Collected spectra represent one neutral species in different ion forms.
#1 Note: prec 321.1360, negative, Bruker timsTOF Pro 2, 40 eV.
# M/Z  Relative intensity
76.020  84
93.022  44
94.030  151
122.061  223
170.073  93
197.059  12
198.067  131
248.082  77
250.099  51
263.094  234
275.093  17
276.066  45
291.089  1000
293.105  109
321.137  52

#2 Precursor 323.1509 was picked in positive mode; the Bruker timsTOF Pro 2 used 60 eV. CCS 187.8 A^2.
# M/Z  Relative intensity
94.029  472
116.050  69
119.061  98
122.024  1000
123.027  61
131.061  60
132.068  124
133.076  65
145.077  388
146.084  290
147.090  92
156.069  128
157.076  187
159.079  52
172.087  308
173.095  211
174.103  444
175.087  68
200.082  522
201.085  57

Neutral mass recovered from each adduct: 322.1433 from 321.1360 as [M-H]-; 322.1436 from 323.1509 as [M+H]+.
Formula	C18H18N4O2
Fragments	from the [M-H]- precursor, 291.089 C16H11N4O2-, 263.094 C15H11N4O-, 198.067 C11H8N3O-, 122.061 C7H8NO-, 94.030 C5H4NO-
Name	6-ethoxy-N-[3-(1-methyl-1H-imidazol-2-yl)phenyl]pyridine-3-carboxamide
Smiles	CCOc1ccc(C(=O)Nc2cccc(-c3nccn3C)c2)cn1
